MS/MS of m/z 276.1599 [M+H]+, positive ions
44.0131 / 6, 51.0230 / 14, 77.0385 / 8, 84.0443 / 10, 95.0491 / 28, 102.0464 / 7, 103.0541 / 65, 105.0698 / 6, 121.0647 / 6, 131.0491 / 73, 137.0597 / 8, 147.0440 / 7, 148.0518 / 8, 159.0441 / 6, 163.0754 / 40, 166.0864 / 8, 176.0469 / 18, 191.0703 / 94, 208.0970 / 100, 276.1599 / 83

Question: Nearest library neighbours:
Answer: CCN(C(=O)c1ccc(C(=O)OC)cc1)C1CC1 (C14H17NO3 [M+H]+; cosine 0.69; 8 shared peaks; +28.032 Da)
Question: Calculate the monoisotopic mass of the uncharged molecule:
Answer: 275.1521
Question: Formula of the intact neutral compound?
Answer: C16H21NO3
Question: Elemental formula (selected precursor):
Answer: C16H22NO3+
Question: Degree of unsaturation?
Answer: 7
Question: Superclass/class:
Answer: Pyrrolidines / Phenylpyrrolidines
Question: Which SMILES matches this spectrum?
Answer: COc1ccc(C2CNC(=O)C2)cc1OC1CCCC1
Question: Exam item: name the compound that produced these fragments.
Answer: Rolipram
Question: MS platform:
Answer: Orbitrap ID-X, MSn scans merged into one pseudo-MS2
Question: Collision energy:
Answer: stepped or merged NCE 20/30/40/60
